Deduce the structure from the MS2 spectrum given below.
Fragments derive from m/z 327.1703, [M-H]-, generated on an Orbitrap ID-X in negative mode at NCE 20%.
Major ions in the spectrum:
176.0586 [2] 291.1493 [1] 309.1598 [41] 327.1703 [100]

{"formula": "C19H24N2O3", "name": "labetalol", "smiles": "CC(CCc1ccccc1)NCC(O)c1ccc(O)c(C(N)=O)c1"}
